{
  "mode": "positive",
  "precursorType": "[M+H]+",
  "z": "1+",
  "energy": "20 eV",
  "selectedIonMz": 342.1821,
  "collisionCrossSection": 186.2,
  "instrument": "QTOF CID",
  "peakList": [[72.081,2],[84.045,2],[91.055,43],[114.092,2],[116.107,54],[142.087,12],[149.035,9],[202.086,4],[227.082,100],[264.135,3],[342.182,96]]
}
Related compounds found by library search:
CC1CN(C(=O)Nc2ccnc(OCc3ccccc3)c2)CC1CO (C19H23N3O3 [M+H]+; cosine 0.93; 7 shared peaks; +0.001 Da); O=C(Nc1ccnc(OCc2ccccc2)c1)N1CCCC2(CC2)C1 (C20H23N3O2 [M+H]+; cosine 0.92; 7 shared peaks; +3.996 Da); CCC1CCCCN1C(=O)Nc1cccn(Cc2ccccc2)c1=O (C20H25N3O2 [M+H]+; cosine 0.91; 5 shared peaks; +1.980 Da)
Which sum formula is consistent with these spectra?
C19H23N3O3
What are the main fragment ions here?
264.135 C13H18N3O3+, 227.082 C13H11N2O2+, 149.035 C7H5N2O2+, 142.087 C7H12NO2+, 116.107 C6H14NO+, 91.055 C7H7+
Canonical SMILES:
CC1CN(C(=O)Nc2ccnc(OCc3ccccc3)c2)CCCO1
Name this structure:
N-[2-(benzyloxy)pyridin-4-yl]-2-methyl-1,4-oxazepane-4-carboxamide
